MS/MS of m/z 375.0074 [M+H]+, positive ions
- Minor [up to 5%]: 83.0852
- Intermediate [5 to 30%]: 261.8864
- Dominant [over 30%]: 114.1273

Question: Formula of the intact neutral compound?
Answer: C14H20Br2N2
Question: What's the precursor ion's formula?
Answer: C14H21Br2N2+
Question: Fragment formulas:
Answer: 261.8864 C7H6Br2N+, 114.1273 C7H16N+
Question: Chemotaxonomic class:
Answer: Benzene and substituted derivatives / Phenylmethylamines
Question: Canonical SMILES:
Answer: CN(Cc1cc(Br)cc(Br)c1N)C1CCCCC1
Question: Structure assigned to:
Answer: bromhexine
Question: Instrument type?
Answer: Orbitrap ID-X
Question: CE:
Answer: NCE 30%
